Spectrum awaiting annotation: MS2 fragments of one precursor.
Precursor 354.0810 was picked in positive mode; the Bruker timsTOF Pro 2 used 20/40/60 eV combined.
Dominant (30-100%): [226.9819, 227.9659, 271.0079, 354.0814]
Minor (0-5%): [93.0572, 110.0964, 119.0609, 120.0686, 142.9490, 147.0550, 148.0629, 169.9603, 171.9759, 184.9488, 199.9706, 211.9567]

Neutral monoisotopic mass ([M+H]+): 354.0810 - 1.0073 = 353.0737 Da
Elemental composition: C15H20BrN3O2, -0.5 ppm, RDBE 7.
Fragment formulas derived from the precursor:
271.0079 C10H12BrN2O2+, loss of C5H9N
227.9659 C8H7BrNO2+, loss of C7H14N2
226.9819 C8H8BrN2O+, loss of C7H13NO
169.9603 C6H5BrN+, loss of C9H16N2O2
148.0629 C8H8N2O+, loss of C7H13BrNO
120.0686 C7H8N2+, loss of C8H13BrNO2
Record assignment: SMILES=Cc1c(Br)cc(C(=O)NCCN2CC=CCC2)c(=O)n1C; formula=C15H20BrN3O2
